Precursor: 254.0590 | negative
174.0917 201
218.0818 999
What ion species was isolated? [M+Cl]-
Anyone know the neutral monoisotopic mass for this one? 219.0895
Composition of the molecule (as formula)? C12H13NO3
Main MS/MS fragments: 218.0818 C12H12NO3-; 174.0917 C11H12NO-
Putative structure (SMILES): c1cc(NC(=O)C2CC2C)ccc1C(=O)O
Instrument: Orbitrap ID-X
Collision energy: NCE 20
